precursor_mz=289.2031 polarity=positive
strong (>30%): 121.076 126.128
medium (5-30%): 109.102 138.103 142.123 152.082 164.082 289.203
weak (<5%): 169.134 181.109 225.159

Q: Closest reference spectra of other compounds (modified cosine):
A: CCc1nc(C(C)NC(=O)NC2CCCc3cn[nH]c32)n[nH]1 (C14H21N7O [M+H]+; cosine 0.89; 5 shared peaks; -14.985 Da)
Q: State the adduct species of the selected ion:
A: [M+H]+
Q: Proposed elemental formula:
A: C16H24N4O
Q: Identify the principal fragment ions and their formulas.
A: 138.103 C7H12N3+; 126.128 C8H16N+; 121.076 C7H9N2+
Q: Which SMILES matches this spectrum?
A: O=C(NC1CCCc2cn[nH]c21)NC1CC12CCCCC2
Q: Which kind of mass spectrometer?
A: Bruker timsTOF Pro 2
Q: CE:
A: 20 eV
Q: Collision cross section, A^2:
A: 172.3
